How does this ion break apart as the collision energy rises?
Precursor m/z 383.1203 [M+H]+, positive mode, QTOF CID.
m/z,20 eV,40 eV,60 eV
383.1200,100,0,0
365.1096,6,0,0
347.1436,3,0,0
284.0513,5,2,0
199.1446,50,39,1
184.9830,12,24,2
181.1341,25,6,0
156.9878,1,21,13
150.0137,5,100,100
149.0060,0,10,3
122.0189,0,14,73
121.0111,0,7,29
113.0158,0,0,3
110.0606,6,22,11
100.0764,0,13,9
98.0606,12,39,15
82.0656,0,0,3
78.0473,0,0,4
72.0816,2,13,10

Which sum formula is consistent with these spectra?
C18H23ClN2O3S
Can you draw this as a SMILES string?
O=C(C1CC1c1ccc(Cl)s1)N1CCCC(O)(C(=O)N2CCCC2)C1
